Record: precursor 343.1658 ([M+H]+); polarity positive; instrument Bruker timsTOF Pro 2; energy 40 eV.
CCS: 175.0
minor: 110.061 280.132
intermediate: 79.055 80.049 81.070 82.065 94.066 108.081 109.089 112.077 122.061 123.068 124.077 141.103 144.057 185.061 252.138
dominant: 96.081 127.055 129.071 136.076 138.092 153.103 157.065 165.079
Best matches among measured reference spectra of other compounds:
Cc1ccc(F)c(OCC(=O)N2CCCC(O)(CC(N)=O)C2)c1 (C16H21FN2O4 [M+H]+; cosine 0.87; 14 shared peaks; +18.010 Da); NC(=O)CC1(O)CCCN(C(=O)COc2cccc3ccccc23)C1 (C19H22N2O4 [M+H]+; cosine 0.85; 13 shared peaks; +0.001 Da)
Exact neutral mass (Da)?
342.1580
Formula:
C19H22N2O4
What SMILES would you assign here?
NC(=O)CC1(O)CCCN(C(=O)COc2ccc3ccccc3c2)C1
